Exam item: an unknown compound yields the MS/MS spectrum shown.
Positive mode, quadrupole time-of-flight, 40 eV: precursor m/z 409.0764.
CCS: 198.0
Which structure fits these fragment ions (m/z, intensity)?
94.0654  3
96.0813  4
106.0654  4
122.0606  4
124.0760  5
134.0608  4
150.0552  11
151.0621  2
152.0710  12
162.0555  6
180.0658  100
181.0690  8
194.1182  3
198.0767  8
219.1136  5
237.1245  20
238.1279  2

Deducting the [M+H]+ adduct from the precursor gives 409.0764 - 1.0073 = 408.0691 Da.
Allowing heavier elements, C18H21BrN2O4 fits at +1.6 ppm (RDBE 9).
MS2 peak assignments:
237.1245 C12H17N2O3+, loss of C6H5BrO
219.1136 C12H15N2O2+, loss of C6H7BrO2
180.0658 C9H10NO3+, loss of C9H12BrNO
162.0555 C9H8NO2+, loss of C9H14BrNO2
152.0710 C8H10NO2+, loss of C10H12BrNO2
150.0552 C8H8NO2+, loss of C10H14BrNO2
134.0608 C8H8NO+, loss of C10H14BrNO3
124.0760 C7H10NO+, loss of C11H12BrNO3
106.0654 C7H8N+, loss of C11H14BrNO4
Matched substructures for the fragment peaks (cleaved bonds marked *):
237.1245 *C(C)CNC(=O)c1coc(C2CCOCC2)n1
180.0658 *C(=O)c1coc(C2CCOCC2)n1
152.0710 *c1coc(C2CCOCC2)n1
150.0552 *c1coc(C2CCOCC2)n1
Pretty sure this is CC(CNC(=O)c1coc(C2CCOCC2)n1)Oc1cccc(Br)c1 - formula checks out as C18H21BrN2O4.
